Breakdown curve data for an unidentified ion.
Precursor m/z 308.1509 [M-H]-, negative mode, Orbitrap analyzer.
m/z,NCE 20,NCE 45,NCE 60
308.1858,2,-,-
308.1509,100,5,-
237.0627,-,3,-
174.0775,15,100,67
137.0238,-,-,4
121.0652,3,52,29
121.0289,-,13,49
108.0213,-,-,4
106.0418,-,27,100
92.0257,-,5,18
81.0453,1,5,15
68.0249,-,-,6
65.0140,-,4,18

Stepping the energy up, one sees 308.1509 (C17H18N5O-) lose its lead to 106.0418 (C5H4N3-).
Major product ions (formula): 174.0775 C8H8N5-, 121.0652 C8H9O-, 106.0418 C5H4N3-, 92.0257 C4H2N3-
Assigned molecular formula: C17H19N5O
Assigned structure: O(C)c1cccc(CCNc2cc(-n3ccnc3C)ncn2)c1
